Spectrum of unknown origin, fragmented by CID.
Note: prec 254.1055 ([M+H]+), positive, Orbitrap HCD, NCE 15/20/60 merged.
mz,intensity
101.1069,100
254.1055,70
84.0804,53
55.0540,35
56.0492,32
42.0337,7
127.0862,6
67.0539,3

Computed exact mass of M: 253.0982
Identify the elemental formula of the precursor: C12H17ClN3O+
Peak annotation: 101.1069 C5H13N2+; 84.0804 C5H10N+; 56.0492 C3H6N+; 55.0540 C4H7+; 42.0337 C2H4N+
Composition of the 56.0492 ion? C3H6N+
Precursor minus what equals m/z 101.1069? C7H4ClNO
Diagnostic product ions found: 84.0804 = tetrahydropyridinium (piperidine type)
Which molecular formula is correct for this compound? C12H16ClN3O
Degrees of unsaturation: 6
Groups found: secondary amine; urea; benzene ring; piperidine; aryl chloride
Can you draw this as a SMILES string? O=C(Nc1cccc(Cl)c1)NC1CCNCC1
